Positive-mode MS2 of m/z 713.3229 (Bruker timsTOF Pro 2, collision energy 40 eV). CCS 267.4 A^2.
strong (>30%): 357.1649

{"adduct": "[2M+H]+", "neutral_mass": "356.1572", "formula": "C15H19F3N6O"}
